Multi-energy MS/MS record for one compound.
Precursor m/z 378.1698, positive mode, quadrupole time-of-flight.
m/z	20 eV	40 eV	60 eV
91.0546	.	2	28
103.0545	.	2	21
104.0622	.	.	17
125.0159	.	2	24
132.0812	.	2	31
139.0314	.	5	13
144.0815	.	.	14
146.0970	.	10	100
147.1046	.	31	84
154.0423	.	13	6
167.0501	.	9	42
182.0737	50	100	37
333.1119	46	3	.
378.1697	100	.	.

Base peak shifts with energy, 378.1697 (C18H25ClN5O2+) first, then 146.0970 (C10H12N+) at the top of the ramp.
1. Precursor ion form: [M+H]+
2. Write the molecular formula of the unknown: C18H24ClN5O2
3. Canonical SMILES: CN(C)CC(NC(=O)c1cn(C2CCOCC2)nn1)c1ccc(Cl)cc1
